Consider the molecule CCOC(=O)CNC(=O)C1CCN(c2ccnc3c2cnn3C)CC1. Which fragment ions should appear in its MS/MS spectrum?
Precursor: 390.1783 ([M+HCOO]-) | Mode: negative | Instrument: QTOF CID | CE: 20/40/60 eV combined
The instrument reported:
[132.0430,2] | [138.0559,6] C7H8NO2- | [147.0679,25] C7H7N4- | [215.1302,10] C12H15N4- | [254.1412,7] C14H16N5- | [270.1361,3] C14H16N5O- | [298.1319,73] C15H16N5O2- | [316.1420,4] C15H18N5O3- | [344.1730,100] C17H22N5O3-
Ion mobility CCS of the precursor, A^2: 200.0
